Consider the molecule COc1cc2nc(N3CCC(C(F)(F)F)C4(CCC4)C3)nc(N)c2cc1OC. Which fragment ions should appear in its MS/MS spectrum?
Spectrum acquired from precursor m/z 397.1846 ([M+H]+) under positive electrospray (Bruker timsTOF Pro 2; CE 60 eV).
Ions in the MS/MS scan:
353.1237[1.00] C16H16F3N4O2+, 205.0741[0.36], 381.1546[0.28] C18H20F3N4O2+, 369.1541[0.26] C17H20F3N4O2+, 325.1275[0.20] C15H16F3N4O+, 245.1046[0.17] C12H13N4O2+, 204.0739[0.17], 341.1348[0.13] C16H18F3N3O2+, 177.0731[0.10], 324.1199[0.08], 231.0885[0.07] C11H11N4O2+, 325.0918[0.07] C14H12F3N4O2+
CCS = 193.5
